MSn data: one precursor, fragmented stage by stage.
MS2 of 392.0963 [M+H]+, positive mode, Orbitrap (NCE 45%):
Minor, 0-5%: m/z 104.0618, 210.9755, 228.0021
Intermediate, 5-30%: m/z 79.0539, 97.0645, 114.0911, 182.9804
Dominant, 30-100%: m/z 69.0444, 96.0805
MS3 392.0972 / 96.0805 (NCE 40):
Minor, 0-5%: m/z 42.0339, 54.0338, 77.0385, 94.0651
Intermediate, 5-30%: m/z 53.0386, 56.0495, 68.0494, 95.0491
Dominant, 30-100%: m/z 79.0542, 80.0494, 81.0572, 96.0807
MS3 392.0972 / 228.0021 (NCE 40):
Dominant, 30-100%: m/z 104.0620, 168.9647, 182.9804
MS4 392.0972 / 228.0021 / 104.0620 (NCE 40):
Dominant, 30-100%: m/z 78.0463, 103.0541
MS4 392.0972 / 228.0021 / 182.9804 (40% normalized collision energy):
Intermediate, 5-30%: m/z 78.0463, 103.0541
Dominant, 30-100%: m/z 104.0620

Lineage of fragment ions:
C18H23BrN3O2+, minus C12H13BrN2O2 gives C6H10N+
C18H23BrN3O2+, minus C9H12N2O gives C9H11BrNO+, minus CH3BrNO gives C8H8+
C18H23BrN3O2+, minus C9H12N2O gives C9H11BrNO+, minus CH3NO gives C8H8Br+
FORMULA: C18H22BrN3O2
SMILES: C1(NC(=O)CCc2cccc(Br)c2)CC(Cn2ccnc2)CC1O
